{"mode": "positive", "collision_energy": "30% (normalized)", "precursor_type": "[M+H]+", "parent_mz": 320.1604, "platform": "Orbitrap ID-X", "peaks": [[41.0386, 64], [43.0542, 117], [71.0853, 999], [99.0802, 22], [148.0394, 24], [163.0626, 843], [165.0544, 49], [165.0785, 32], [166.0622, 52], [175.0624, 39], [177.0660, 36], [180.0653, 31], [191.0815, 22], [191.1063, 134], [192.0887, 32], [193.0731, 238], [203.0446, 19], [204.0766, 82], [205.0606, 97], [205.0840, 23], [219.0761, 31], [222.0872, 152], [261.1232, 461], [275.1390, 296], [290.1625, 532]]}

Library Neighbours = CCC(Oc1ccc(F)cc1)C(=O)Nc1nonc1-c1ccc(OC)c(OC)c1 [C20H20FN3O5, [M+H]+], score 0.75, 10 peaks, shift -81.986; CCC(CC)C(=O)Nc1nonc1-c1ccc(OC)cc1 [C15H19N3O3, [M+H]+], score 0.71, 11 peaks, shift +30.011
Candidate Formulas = C16H21N3O4 (-0.3 ppm), C16H27ClFNS (-1.7 ppm), C11H21F4N3O3 (+3.8 ppm), C9H18F5N7 (-4.0 ppm), C9H18FN9O3 (+4.6 ppm); 16 CHNOPSFCl formulas within 5 ppm
Formula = C16H21N3O4
Precursor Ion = C16H22N3O4+
Fragments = 222.0872 C10H12N3O3+, 71.0853 C5H11+, 43.0542 C3H7+
Rdbe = 8
Groups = amide; methoxy; benzene ring
Smiles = CCC(CC)C(=O)Nc1nonc1-c1ccc(OC)c(OC)c1
